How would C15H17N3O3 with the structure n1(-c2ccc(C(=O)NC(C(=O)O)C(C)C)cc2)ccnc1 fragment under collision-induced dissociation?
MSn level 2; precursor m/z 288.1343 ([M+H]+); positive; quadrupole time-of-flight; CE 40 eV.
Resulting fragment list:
242.1288(100)
144.0686(96)
244.1438(35)
188.0822(29)
189.0664(8)
171.0562(7)
118.0658(6)
173.0722(6)
212.0828(5)
288.1348(4)
143.0603(4)
172.0990(3)
200.0817(3)
Ion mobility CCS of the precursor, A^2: 179.6
